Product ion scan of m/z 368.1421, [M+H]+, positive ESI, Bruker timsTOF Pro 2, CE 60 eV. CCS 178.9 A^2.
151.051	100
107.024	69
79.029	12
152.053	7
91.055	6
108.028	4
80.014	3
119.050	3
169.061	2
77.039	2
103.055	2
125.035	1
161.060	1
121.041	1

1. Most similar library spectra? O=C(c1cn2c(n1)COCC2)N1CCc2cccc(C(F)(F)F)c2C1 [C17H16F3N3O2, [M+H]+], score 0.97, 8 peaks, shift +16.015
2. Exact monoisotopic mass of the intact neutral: 367.1344
3. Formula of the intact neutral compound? C17H19F2N3O4
4. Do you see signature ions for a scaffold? 91.055 = benzyl/tropylium
5. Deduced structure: c1cc(CCNC(=O)c2cn3c(n2)COCC3)cc(OC(F)F)c1OC
